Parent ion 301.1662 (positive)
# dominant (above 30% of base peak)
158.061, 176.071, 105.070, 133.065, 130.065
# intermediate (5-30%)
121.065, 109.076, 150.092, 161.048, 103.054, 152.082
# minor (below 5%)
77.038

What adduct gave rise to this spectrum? [M+H]+. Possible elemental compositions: C8H22ClFN8O (0.0 ppm), C16H20N4O2 (+1.0 ppm), C9H25FN6S2 (+7.7 ppm); 27 CHNOPSFCl formulas within 10 ppm. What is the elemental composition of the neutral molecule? C16H20N4O2. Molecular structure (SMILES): C1c2cc(O)ccc2CCN1C(=O)NCCc1cnn(C)c1. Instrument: Bruker timsTOF Pro 2. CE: 40 eV. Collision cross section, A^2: 159.8.
